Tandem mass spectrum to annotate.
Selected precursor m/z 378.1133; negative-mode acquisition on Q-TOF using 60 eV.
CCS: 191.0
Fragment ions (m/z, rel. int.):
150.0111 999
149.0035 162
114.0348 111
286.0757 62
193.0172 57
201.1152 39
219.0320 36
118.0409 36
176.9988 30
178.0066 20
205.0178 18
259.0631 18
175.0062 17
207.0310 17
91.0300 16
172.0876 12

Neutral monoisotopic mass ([M-H]-): 378.1133 + 1.0073 = 379.1206 Da
Entry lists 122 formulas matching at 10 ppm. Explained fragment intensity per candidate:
C13H17F4N7S +0.9 ppm, 100%
C17H21N3O5S +1.0 ppm, 100%
C20H18ClN5O +1.6 ppm, 100%
Same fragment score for C20H18ClN5O and C13H17F4N7S; reported formula C20H18ClN5O (error +1.6 ppm, RDBE 14).
Subformula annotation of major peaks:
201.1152 C11H13N4-, loss of C9H4ClNO
193.0172 C9H6ClN2O-, loss of C11H11N3
150.0111 C8H5ClN-, loss of C12H12N4O
149.0035 C8H4ClN-, loss of C12H13N4O
118.0409 C6H4N3-, loss of C14H13ClN2O
114.0348 C8H4N-, loss of C12H13ClN4O
Substructures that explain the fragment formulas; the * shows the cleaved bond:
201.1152 *N1CCC(c2nnc3ccccn23)CC1
193.0172 *N(*)C(=O)c1cc2cc(Cl)ccc2[nH]1
150.0111 *c1cc2cc(Cl)ccc2[nH]1
149.0035 *c1cc2cc(Cl)ccc2[nH]1
Compound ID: 5-chloro-2-(4-{[1,2,4]triazolo[4,3-a]pyridin-3-yl}piperidine-1-carbonyl)-1H-indole; molecular formula C20H18ClN5O; SMILES O=C(c1cc2cc(Cl)ccc2[nH]1)N1CCC(c2nnc3ccccn23)CC1
